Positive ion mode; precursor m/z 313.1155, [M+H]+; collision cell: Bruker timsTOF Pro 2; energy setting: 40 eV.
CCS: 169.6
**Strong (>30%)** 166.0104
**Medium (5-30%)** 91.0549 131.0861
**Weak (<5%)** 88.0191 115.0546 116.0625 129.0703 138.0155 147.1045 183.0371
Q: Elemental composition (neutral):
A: C18H14F2N2O
Q: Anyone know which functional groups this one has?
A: amide, nitrile, benzene ring, aryl fluoride
Q: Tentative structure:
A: N#Cc1cc(F)c(C(=O)NC2(Cc3ccccc3)CC2)c(F)c1
